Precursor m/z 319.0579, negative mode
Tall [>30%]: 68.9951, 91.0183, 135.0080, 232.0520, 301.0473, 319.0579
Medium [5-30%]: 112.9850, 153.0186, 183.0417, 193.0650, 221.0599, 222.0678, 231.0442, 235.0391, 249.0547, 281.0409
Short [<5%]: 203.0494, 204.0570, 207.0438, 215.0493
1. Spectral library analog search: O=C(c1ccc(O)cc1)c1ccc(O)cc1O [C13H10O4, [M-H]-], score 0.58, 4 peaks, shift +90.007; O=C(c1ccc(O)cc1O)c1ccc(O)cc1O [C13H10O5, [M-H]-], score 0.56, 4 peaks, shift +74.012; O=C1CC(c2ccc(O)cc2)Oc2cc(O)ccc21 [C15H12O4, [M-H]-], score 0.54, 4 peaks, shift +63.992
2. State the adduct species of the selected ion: [M-H]-
3. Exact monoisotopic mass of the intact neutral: 320.0660
4. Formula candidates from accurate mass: C15H13F5S (-2.0 ppm), C23H12S (-2.5 ppm), C17H11F3O3 (-2.7 ppm), C9H13ClF4N4O2 (-3.6 ppm); 47 CHNOPSFCl formulas within 5 ppm
5. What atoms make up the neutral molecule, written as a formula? C17H11F3O3
6. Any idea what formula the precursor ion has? C17H10F3O3-
7. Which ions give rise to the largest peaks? 301.0473 C17H8F3O2-; 249.0547 C16H9O3-; 235.0391 C15H7O3-; 232.0520 C16H8O2-; 68.9951 CF3-
8. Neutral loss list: H2O (water) to 301.0473
9. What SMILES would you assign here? c1c(O)ccc2c(=O)c(-c3ccccc3C)c(C(F)(F)F)oc12
10. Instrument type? Orbitrap ID-X
11. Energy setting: NCE 60
